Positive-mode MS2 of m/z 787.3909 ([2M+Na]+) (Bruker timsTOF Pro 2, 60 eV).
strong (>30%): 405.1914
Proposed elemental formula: C21H26N4O3.
